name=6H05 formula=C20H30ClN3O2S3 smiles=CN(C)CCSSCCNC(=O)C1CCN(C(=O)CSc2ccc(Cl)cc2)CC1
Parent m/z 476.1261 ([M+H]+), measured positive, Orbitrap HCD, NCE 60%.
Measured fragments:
**+++ (> 30 %)** 58.0650 [C3H8N+] 104.0527 [C4H10NS+] 112.0755 [C6H10NO+]
**++ (5–30 %)** 44.0494 [C2H6N+] 61.0105 [C2H5S+] 82.0649 [C5H8N+] 84.0806 [C5H10N+] 155.1180 [C8H15N2O+]
**+ (≤ 5 %)** 94.0650 [C6H8N+] 156.9874 [C7H6ClS+] 187.0902 [C8H15N2OS+]
